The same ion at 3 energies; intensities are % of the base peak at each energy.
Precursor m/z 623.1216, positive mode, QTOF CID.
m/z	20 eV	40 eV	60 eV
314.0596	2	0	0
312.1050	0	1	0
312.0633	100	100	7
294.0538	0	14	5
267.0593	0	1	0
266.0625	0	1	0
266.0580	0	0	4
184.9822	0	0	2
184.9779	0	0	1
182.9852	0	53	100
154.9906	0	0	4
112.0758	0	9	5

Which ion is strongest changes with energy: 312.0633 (C14H15ClNO5+) at the low end, 182.9852 (C8H4ClO3+) at the high end.
What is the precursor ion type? [2M+H]+
Anyone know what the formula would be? C14H14ClNO5
Compound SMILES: C1(C(=O)O)CCCN(C(=O)c2cc(Cl)c3c(c2)OCO3)C1
